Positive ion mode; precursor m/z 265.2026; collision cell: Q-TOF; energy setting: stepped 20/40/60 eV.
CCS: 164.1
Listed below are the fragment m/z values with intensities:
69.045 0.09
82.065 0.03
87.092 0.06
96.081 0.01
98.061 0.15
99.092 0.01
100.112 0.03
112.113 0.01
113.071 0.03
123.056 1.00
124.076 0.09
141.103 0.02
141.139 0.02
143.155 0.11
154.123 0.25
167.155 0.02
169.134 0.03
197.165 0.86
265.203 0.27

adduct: [M+H]+
formula: C14H24N4O
smiles: CC(C)CN1CCN(C(=O)CCn2cccn2)CC1
